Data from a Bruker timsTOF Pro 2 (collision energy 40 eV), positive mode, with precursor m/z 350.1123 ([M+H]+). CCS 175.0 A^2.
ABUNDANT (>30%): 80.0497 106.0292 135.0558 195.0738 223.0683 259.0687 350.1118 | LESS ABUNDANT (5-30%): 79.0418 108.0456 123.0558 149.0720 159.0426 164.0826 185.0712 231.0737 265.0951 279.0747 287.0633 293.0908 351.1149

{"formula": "C17H14F3N3O2", "smiles": "O=C1NCCN(C(=O)c2ccncc2)C1c1ccccc1C(F)(F)F"}
